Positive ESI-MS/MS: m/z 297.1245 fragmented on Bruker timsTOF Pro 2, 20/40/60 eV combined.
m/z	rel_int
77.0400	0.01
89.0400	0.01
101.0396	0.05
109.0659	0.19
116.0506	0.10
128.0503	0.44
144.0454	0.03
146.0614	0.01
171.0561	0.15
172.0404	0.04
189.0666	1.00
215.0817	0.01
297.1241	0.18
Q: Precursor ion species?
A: [M+H]+
Q: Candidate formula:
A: C17H16N2O3
Q: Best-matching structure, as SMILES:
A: Cc1ccc(C(C)NC(=O)c2cc(O)nc3ccccc23)o1
Q: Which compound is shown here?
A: 2-hydroxy-N-[1-(5-methylfuran-2-yl)ethyl]quinoline-4-carboxamide
